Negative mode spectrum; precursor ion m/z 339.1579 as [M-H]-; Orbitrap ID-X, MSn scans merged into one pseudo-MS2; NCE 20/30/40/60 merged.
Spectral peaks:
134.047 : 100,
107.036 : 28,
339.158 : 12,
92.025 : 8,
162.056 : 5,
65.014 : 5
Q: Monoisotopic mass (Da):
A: 340.1648
Q: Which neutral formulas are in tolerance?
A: C14H29FN2O2S2 (-0.8 ppm), C17H20N6O2 (+1.2 ppm), C14H24ClF3N4 (+3.0 ppm); 24 CHNOPSFCl formulas within 5 ppm
Q: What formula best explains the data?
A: C17H20N6O2
Q: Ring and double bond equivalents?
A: 11
Q: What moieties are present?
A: amide; methoxy; benzene ring; imidazole; pyrimidine
Q: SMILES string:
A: COc1c(C)ccc(NC(=O)C(C)n2cnc3c(N)ncnc32)c1C
